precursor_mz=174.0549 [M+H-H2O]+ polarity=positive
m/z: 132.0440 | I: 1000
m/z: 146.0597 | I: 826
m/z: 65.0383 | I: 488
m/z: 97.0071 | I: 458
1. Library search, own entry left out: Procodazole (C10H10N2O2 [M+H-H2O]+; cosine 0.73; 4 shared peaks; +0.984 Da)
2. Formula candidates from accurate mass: C10H9NO3 (-0.3 ppm), C8H11F2NS (+0.8 ppm), C5H10ClN5O (+4.2 ppm)
3. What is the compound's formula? C10H9NO3
4. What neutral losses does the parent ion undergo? CO (carbon monoxide) to 146.0597
5. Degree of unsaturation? 7
6. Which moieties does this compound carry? carboxylic acid, benzene ring
7. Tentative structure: O=C(O)CCc1nc2ccccc2o1
8. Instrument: Orbitrap ID-X
9. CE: NCE 45
